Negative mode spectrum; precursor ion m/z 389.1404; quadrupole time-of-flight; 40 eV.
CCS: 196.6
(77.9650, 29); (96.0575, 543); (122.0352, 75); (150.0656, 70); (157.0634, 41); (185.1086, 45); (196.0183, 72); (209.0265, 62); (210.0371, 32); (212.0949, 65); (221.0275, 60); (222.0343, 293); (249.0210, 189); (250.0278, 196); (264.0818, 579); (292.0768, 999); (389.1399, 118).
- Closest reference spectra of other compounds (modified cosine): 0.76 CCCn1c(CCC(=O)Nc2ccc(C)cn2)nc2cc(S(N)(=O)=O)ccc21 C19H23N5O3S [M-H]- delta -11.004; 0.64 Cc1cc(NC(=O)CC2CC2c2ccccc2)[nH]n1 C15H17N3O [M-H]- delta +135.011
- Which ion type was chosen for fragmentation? [M-H]-
- Possible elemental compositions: C17H19F5N4O (-0.6 ppm), C17H27F5S2 (+0.6 ppm), C17H22N6O3S (+0.7 ppm), C12H26ClF2N6O2P (-8.9 ppm); 134 CHNOPSFCl formulas within 10 ppm
- Molecular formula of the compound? C17H22N6O3S
- What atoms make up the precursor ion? C17H21N6O3S-
- MS2 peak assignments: 292.0768 C13H14N3O3S-; 264.0818 C12H14N3O2S-; 96.0575 C4H6N3-
- Translate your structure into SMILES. CCCn1c(CCC(=O)Nc2cc(C)n[nH]2)nc2cc(S(N)(=O)=O)ccc21
